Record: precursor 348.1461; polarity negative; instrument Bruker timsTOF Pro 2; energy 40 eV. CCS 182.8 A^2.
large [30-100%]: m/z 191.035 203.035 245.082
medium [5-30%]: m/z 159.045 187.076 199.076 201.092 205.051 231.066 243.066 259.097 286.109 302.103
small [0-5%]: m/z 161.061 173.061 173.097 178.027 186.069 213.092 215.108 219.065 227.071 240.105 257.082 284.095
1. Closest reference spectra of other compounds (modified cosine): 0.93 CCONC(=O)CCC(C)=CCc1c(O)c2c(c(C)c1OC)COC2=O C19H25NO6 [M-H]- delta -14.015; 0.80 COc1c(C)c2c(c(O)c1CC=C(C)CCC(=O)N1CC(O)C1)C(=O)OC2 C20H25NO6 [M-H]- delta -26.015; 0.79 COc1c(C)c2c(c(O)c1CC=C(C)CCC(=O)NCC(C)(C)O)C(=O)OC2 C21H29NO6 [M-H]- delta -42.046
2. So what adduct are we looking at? [M-H]-
3. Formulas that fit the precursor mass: C18H23NO6 (+2.4 ppm), C17H24N3O3P (-6.2 ppm), C9H22F3N7O2S (+7.4 ppm), C16H22F3NO4 (+9.4 ppm), C14H25FN3O4P (-9.4 ppm); 52 CHNOPSFCl formulas within 10 ppm
4. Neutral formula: C18H23NO6
5. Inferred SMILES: CONC(=O)CCC(C)=CCc1c(O)c2c(c(C)c1OC)COC2=O
